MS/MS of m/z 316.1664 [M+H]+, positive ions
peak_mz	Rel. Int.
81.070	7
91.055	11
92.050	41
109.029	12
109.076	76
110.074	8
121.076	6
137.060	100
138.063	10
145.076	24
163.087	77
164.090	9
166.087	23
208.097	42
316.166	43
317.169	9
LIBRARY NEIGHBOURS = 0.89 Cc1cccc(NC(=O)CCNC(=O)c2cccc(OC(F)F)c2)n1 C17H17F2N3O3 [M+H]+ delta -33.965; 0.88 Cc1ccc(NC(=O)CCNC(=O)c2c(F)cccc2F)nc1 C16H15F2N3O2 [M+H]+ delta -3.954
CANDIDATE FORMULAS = C12H24F3N3OS (-0.3 ppm), C17H21N3O3 (+2.6 ppm), C11H23F2N3O5 (-4.6 ppm), C17H24ClF2N (+8.2 ppm); 33 CHNOPSFCl formulas within 10 ppm
FORMULA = C17H21N3O3
PRECURSOR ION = C17H22N3O3+
FRAGMENTS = 208.097 C11H14NO3+; 163.087 C9H11N2O+; 137.060 C8H9O2+; 109.076 C6H9N2+; 92.050 C6H6N+
RDBE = 9
SMILES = Cc1cccc(NC(=O)CCNC(=O)c2occc2C(C)C)n1
NAME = N-(6-methylpyridin-2-yl)-3-{[3-(propan-2-yl)furan-2-yl]formamido}propanamide
INSTRUMENT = Bruker timsTOF Pro 2
COLLISION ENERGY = 20/40/60 eV combined
CCS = 176.3
